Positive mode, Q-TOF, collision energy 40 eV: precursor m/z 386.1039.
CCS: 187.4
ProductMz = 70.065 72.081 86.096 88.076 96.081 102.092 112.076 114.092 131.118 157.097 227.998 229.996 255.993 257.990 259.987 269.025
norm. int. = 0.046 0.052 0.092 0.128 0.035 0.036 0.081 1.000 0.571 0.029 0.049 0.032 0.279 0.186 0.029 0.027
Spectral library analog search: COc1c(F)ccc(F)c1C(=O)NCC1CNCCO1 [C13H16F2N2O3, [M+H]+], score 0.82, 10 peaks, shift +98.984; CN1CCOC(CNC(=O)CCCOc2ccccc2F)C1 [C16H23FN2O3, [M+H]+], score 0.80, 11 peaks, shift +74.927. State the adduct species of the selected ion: [M+H]+. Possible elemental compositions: C17H21Cl2N3O3 (+1.6 ppm), C20H17ClFN3O2 (-7.0 ppm), C21H15N5OS (-8.1 ppm), C16H20FN3O3S2 (+9.4 ppm); 145 CHNOPSFCl formulas within 10 ppm. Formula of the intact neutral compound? C17H21Cl2N3O3. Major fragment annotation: 255.993 C11H8Cl2NO2+; 227.998 C10H8Cl2NO+; 131.118 C6H15N2O+; 114.092 C6H12NO+; 112.076 C6H10NO+; 88.076 C4H10NO+; 86.096 C5H12N+; 72.081 C4H10N+. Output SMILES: CN1CCOC(CNC(=O)C2CCN(c3ccc(Cl)c(Cl)c3)C2=O)C1. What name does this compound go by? 1-(3,4-dichlorophenyl)-N-[(4-methylmorpholin-2-yl)methyl]-2-oxopyrrolidine-3-carboxamide.
